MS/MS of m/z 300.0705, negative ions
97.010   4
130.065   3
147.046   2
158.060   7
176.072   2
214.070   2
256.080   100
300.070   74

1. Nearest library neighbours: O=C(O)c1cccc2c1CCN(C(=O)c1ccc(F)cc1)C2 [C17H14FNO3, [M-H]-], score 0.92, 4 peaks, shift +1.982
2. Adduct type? [M-H]-
3. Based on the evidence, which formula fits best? C16H15NO3S
4. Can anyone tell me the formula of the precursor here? C16H14NO3S-
5. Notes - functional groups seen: carboxylic acid; amide; benzene ring; thiophene
6. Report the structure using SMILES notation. O=C(O)c1cccc2c1CN(C(=O)Cc1ccsc1)CC2
7. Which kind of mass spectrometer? Bruker timsTOF Pro 2
8. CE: 20 eV
9. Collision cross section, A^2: 179.7
